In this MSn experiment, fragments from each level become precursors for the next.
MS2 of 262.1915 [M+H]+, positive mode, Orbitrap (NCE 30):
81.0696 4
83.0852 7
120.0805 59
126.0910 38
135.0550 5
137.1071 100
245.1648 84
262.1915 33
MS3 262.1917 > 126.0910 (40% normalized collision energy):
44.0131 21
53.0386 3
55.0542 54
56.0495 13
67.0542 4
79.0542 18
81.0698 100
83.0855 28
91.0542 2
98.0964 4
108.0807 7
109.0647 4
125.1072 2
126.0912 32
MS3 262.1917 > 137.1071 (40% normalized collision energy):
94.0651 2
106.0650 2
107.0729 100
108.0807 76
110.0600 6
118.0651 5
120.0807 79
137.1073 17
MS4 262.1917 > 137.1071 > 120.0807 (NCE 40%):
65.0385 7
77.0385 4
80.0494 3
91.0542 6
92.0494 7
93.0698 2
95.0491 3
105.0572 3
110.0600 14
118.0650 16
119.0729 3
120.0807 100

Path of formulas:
C15H24N3O+ -(C8H12N2)-> C7H12NO+
C15H24N3O+ -(C7H11NO)-> C8H13N2+ -(H3N)-> C8H10N+
Formula	C15H23N3O
Smiles	Cc1ccncc1CCNC(=O)C1CCC(N)CC1
